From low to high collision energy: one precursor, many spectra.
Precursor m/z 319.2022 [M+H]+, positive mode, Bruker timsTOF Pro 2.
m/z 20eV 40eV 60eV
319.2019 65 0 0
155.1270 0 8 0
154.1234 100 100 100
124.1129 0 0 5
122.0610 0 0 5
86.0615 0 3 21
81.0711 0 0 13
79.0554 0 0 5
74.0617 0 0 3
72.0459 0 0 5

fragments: 154.1234 C9H16NO+; 86.0615 C4H8NO+; 81.0711 C6H9+
formula: C18H26N2O3
smiles: COc1ccc(NC(=O)CCN2CCOC3CCCCC32)cc1
name: N-(4-methoxyphenyl)-3-(octahydro-2H-1,4-benzoxazin-4-yl)propanamide
